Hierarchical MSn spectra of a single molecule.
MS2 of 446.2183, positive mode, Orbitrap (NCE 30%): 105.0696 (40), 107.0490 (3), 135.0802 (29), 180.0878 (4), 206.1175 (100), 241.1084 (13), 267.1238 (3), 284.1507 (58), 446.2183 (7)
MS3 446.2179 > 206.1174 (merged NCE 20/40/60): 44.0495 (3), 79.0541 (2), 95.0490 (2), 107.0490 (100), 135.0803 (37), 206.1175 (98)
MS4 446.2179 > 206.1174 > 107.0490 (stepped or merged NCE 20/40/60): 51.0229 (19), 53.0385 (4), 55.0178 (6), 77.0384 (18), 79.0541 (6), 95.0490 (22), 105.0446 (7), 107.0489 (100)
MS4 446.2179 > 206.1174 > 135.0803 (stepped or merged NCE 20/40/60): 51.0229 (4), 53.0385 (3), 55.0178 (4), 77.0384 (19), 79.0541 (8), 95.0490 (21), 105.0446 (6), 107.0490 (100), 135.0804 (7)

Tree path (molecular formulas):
C25H28N5O3+ -(C13H12N4O)-> C12H16NO2+ -(C5H9NO)-> C7H7O+
C25H28N5O3+ -(C13H12N4O)-> C12H16NO2+ -(C3H5NO)-> C9H11O+
{"adduct": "[M+H]+", "formula": "C25H27N5O3", "smiles": "CCOc1ccc(CC(=O)NCCn2ncc3c(=O)n(Cc4ccccc4C)cnc32)cc1"}
